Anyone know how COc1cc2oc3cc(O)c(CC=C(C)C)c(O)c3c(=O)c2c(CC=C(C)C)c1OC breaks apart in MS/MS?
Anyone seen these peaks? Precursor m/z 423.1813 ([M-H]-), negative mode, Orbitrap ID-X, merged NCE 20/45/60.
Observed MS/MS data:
(423.1814,100) "C25H27O6-"
(365.1029,75)
(307.0241,46)
(353.1029,33) "C20H17O6-"
(295.0239,33)
(393.1344,23) "C23H21O6-"
(339.0869,7) "C19H15O6-"
(375.1229,7) "C23H19O5-"
(350.0793,7)
(283.0237,6) "C15H7O6-"
(338.0790,5) "C19H14O6-"
(333.0759,4) "C20H13O5-"
(335.0553,3)
(408.1581,2) "C24H24O6-"
